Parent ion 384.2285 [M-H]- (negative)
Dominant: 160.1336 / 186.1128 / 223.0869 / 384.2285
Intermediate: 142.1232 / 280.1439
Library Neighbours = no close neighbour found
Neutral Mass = 385.2365
Formula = C22H31N3O3
Fragments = 280.1439 C17H18N3O-, 223.0869 C14H11N2O-, 186.1128 C9H16NO3-, 160.1336 C8H18NO2-, 142.1232 C8H16NO-
Smiles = c1cc(-c2ccncc2)ccc1C(C)NC(=O)NC(CO)CC(O)C(C)(C)C
Instrument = Orbitrap ID-X
Collision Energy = 20% (normalized)
